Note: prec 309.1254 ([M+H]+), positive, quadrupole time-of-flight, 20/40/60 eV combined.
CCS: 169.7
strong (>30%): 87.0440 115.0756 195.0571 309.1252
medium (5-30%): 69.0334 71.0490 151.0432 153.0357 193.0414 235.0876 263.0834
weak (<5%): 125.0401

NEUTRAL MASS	308.1172
FORMULA	C15H17FN2O4
SMILES	CCOC1(c2nnc(-c3cccc(OC)c3F)o2)CCOC1
